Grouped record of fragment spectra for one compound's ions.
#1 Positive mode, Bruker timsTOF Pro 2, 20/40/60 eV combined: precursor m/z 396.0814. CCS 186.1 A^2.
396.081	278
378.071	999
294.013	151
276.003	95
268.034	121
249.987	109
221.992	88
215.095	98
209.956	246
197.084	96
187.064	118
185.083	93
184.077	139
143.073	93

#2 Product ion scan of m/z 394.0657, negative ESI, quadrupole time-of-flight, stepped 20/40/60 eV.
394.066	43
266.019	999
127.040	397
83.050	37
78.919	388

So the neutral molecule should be 395.0741 from 396.0814 as [M+H]+; 395.0730 from 394.0657 as [M-H]-.
Question: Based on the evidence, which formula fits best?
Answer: C18H22BrNO4
Question: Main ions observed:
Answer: from the [M-H]- precursor, 266.019 C12H13BrNO-, 127.040 C6H7O3-, 83.050 C5H7O-, 78.919 Br-
Question: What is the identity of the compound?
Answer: 4-{6-bromo-1,2-dihydrospiro[indole-3,4'-oxan]-1-yl}-2,2-dimethyl-4-oxobutanoic acid
Question: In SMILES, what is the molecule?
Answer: CC(C)(CC(=O)N1CC2(CCOCC2)c2ccc(Br)cc21)C(=O)O
